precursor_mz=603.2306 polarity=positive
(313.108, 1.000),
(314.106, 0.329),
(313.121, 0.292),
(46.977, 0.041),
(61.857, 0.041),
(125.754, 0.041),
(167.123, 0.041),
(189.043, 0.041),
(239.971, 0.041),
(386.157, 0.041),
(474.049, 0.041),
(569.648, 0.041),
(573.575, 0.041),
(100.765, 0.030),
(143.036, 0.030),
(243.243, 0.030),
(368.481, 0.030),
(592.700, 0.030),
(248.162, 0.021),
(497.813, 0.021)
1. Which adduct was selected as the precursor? [2M+Na]+
2. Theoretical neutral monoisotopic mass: 290.1201
3. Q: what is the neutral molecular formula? C14H18N4OS
4. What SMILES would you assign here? CC1CN(c2nnc(-c3ccccn3)s2)CC(C)(C)O1
5. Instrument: Bruker timsTOF Pro 2
6. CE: 60 eV
7. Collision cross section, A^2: 254.7
